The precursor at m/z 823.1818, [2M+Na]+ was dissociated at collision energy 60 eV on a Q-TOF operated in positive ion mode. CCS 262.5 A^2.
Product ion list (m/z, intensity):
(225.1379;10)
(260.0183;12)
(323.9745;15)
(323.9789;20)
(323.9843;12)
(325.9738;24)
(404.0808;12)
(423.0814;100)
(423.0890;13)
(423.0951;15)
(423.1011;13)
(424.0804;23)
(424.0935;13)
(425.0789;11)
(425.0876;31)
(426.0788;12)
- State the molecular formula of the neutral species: C14H20ClF3N4O2S
- Formula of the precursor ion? C28H40Cl2F6N8NaO4S2+
- Structure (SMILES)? C(CNS(=O)(=O)N1CCCCCC1)Nc1ncc(C(F)(F)F)cc1Cl
